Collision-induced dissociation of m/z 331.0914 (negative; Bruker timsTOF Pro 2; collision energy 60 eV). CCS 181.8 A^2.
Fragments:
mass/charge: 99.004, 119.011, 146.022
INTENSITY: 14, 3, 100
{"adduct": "[M-H]-", "neutral_mass": "332.0984", "formula": "C14H15F3N2O4", "fragments": "146.022 C6H3F3N-", "smiles": "O=C(O)CC1(NC(=O)c2cncc(C(F)(F)F)c2)CCOCC1"}
